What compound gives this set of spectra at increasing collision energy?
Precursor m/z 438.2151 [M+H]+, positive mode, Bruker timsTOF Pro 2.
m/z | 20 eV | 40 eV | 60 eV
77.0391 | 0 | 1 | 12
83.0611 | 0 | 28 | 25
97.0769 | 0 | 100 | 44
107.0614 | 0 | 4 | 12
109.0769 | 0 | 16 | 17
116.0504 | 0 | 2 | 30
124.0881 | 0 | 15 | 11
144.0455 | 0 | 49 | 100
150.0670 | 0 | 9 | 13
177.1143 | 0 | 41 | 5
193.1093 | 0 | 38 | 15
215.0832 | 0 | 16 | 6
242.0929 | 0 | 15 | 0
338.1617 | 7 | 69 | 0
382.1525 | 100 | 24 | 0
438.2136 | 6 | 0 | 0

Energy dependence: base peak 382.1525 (C19H20N5O4+) at low CE -> 144.0455 (C9H6NO+) at high CE.
Question: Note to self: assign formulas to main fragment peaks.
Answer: 382.1525 C19H20N5O4+, 338.1617 C18H20N5O2+, 242.0929 C13H12N3O2+, 215.0832 C12H11N2O2+, 193.1093 C9H13N4O+, 177.1143 C9H13N4+, 150.0670 C7H8N3O+, 144.0455 C9H6NO+
Question: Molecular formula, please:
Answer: C23H27N5O4
Question: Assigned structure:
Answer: Cn1ccnc1C1CN(C(=O)OC(C)(C)C)CCN1C(=O)c1cc(-c2ccccc2)no1
Question: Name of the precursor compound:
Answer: tert-butyl 3-(1-methyl-1H-imidazol-2-yl)-4-(3-phenyl-1,2-oxazole-5-carbonyl)piperazine-1-carboxylate
